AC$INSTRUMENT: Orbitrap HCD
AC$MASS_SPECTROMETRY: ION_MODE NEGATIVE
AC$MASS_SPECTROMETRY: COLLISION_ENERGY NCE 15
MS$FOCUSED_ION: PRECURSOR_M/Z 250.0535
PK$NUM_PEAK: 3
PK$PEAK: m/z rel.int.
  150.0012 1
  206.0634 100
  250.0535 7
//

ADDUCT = [M-H]-
CANDIDATE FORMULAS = C7H14ClN5OS (+0.1 ppm), C6H14N5O2PS (+0.8 ppm), C7H13F4NO2S (+1.8 ppm), C10H15F2NS2 (-2.5 ppm), C12H13NO3S (-3.3 ppm); 9 CHNOPSFCl formulas within 5 ppm
FORMULA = C12H13NO3S
SMILES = CC(C)C(C(=O)O)n1sc2ccccc2c1=O
